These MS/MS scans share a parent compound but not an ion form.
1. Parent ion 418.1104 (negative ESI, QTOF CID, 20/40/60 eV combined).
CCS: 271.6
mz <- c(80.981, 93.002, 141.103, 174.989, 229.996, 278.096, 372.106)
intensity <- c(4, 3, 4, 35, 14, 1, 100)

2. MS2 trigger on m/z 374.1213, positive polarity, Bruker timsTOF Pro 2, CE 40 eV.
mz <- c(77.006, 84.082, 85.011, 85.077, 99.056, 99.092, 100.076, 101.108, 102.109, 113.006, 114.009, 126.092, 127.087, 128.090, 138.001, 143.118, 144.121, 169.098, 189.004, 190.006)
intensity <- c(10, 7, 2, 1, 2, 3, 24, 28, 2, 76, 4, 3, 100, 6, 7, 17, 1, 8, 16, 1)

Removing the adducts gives 373.1122 from 418.1104 as [M+HCOO]-; 373.1140 from 374.1213 as [M+H]+.
FORMULA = C15H23N3O4S2
FRAGMENTS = from the [M+HCOO]- precursor, 372.106 C15H22N3O4S2-; 229.996 C8H8NO3S2-; 174.989 C6H7O2S2-; 141.103 C7H13N2O-; 80.981 C4HS-
SMILES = CCS(=O)(=O)c1ccc(CNC(=O)N2CCCN(C(C)=O)CC2)s1
NAME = 4-acetyl-N-{[5-(ethanesulfonyl)thiophen-2-yl]methyl}-1,4-diazepane-1-carboxamide
